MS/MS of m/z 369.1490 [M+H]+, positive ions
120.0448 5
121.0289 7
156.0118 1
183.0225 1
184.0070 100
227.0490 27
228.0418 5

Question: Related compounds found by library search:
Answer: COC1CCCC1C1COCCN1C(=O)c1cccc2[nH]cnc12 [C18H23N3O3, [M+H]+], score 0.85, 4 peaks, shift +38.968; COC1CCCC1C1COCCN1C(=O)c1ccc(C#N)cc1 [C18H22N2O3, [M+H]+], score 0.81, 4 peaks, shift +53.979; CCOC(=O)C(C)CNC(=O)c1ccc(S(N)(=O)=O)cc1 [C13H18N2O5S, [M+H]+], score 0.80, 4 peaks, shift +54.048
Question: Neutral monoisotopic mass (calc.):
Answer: 368.1406
Question: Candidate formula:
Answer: C17H24N2O5S
Question: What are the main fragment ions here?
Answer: 184.0070 C7H6NO3S+, 121.0289 C7H5O2+, 120.0448 C7H6NO+
Question: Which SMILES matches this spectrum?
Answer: C1CCCC(C2COCCN2C(=O)c2ccc(S(N)(=O)=O)cc2)C1O
Question: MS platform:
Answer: Bruker timsTOF Pro 2
Question: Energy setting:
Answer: 40 eV
Question: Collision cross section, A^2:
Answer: 190.7
